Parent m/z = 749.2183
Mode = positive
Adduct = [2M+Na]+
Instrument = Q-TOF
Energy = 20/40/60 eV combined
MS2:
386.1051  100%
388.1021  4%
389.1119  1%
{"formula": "C18H19ClFN3O2"}
